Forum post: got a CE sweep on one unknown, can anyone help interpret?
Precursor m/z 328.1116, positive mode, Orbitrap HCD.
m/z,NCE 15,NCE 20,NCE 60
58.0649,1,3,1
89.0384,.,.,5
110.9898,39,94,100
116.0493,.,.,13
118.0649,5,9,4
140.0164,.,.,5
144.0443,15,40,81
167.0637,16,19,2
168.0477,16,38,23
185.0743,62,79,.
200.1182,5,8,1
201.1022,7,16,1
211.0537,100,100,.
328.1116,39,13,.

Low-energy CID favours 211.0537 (C9H11N2O2S+), whereas high-energy CID favours 110.9898 (C5H3OS+).
What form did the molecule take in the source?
[M+H]+
Main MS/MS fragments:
211.0537 C9H11N2O2S+; 201.1022 C12H13N2O+; 185.0743 C8H13N2OS+; 168.0477 C8H10NOS+; 167.0637 C8H11N2S+; 144.0443 C9H6NO+; 116.0493 C8H6N+; 110.9898 C5H3OS+
Empirical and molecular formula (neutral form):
C17H17N3O2S
Tentative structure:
O=C(NCCCNC(=O)c1cccs1)c1cc2ccccc2[nH]1
